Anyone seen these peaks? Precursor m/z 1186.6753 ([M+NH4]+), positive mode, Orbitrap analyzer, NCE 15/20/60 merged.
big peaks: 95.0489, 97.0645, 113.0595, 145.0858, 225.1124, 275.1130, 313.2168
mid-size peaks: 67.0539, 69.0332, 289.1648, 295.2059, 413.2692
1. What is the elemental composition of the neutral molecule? C60H96O22
2. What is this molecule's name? Hoodigoside I
3. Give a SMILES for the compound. CC=C(C)C(=O)OC1CC2C(CC=C3CC(OC4CC(OC)C(OC5CC(OC)C(OC6CC(OC)C(OC7CC(OC)C(OC8OC(CO)C(O)C(O)C8O)C(C)O7)C(C)O6)C(C)O5)C(C)O4)CCC32C)C2(O)CCC(C(C)=O)C12C
